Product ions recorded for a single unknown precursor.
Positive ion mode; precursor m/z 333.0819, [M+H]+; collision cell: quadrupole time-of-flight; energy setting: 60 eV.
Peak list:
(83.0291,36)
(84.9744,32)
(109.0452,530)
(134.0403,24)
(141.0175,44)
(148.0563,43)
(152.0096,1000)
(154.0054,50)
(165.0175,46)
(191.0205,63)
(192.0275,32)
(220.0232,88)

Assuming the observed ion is [M+H]+, M is 333.0819 - 1.0073 = 332.0746 Da.
87 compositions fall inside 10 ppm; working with C15H13FN4O2S (+0.9 ppm; RDBE 11).
Explained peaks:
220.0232 C11H7FNOS+, loss of C4H7N3O
192.0275 C10H7FNS+, loss of C5H7N3O2
191.0205 C10H6FNS+, loss of C5H8N3O2
109.0452 C7H6F+, loss of C8H8N4O2S; fluorobenzyl
We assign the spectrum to 2-[(3-fluorophenyl)methyl]-N-[1-(1,2,4-oxadiazol-3-yl)ethyl]-1,3-thiazole-4-carboxamide, formula C15H13FN4O2S, SMILES CC(NC(=O)c1csc(Cc2cccc(F)c2)n1)c1ncon1.
